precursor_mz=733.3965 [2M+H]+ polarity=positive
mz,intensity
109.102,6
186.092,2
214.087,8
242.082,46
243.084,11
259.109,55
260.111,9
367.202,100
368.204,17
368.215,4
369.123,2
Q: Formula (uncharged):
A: C22H26N2O3
Q: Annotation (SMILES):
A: c1ccc2c(c1)C1(CC2)CC(=O)N(CC(=O)NCCC2=CCCCC2)C1=O
Q: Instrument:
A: Bruker timsTOF Pro 2
Q: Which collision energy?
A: 40 eV
Q: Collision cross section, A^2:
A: 265.8
